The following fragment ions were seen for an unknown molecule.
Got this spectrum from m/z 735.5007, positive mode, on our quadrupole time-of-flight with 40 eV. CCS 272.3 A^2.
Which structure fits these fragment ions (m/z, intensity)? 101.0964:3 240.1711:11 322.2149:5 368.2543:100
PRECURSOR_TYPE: [2M+H]+. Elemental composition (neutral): C19H33N3O4. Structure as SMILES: CCCC(OCC)C(=O)N1CCC(C2NC(=O)CCC2NC(C)=O)CC1.
